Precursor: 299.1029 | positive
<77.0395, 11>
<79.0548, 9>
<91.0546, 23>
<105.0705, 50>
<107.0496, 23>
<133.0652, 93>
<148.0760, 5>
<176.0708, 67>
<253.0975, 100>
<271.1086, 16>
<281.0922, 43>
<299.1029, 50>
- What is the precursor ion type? [M+H]+
- So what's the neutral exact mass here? 298.0954
- Give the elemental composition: C16H14N2O4
- Formula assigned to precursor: C16H15N2O4+
- Structure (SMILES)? c1cc(C(=O)O)ncc1C(=O)N1CCOc2ccccc2C1
- Name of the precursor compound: 5-(2,3,4,5-tetrahydro-1,4-benzoxazepine-4-carbonyl)pyridine-2-carboxylic acid
- MS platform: Bruker timsTOF Pro 2
- CE: stepped 20/40/60 eV
- CCS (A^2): 168.9
